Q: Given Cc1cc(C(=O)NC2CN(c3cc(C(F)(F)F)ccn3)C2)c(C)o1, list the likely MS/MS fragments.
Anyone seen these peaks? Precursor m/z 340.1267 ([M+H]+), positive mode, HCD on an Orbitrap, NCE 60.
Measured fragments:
strong (>30%): 123.044 [C7H7O2+] 175.048 [C7H6F3N2+] 201.063 [C9H8F3N2+]
medium (5-30%): 43.018 53.039 [C4H5+] 81.033 [C5H5O+] 122.060 [C7H8NO+] 132.068 [C8H8N2+] 163.048 [C6H6F3N2+] 164.032 181.057 [C9H7F2N2+]
weak (<5%): 95.049 [C6H7O+] 131.060 [C8H7N2+] 148.076 [C9H10NO+] 189.063 [C8H8F3N2+] 200.055 [C9H7F3N2+] 219.074
